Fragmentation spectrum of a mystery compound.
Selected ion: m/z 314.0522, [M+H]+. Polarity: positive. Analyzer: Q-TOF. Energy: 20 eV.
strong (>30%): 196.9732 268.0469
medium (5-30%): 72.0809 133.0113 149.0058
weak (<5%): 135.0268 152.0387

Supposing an [M+H]+ ion, M works out to 314.0522 - 1.0073 = 313.0449 Da.
The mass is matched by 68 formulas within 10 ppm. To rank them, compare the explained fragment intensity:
C13H15NO4S2 +2.2 ppm, 100%
C8H10F3N5O3S -2.3 ppm, 100%
C11H12FN5OS2 -5.8 ppm, 100%
Candidate C13H15NO4S2 preferred (+2.2 ppm, RDBE 7); candidates such as C8H10F3N5O3S achieve the same coverage only with more heteroatom kinds.
Sub-formulas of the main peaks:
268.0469 C12H14NO2S2+, loss of formic acid (or H2O + CO) (CH2O2)
196.9732 C8H5O2S2+, loss of C5H11NO2
152.0387 C4H10NO3S+, loss of C9H6OS
133.0113 C8H5S+, loss of C5H11NO4S
72.0809 C4H10N+, loss of C9H6O4S2
Proposed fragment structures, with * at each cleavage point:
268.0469 *C(C)N(CC)S(=O)(=O)c1csc2ccccc12
196.9732 *S(=O)(=O)c1csc2ccccc12
133.0113 *c1csc2ccccc12
72.0809 *C(C)N(*)CC
It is 2-(N-ethyl-1-benzothiophene-3-sulfonamido)propanoic acid, C13H15NO4S2; SMILES string CCN(C(C)C(=O)O)S(=O)(=O)c1csc2ccccc12.
